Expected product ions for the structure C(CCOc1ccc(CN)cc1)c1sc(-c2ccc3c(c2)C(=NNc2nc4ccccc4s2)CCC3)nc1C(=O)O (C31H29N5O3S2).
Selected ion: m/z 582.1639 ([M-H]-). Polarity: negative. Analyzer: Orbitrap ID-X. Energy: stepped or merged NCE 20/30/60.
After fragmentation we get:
122.0609/11 C7H8NO-, 123.0447/3, 134.0065/10 C7H4NS-, 148.0095/96 C7H4N2S-, 149.0175/12 C7H5N2S-, 317.0851/100, 415.1037/7, 538.1719/10 C30H28N5OS2-, 582.1616/4 C31H28N5O3S2-
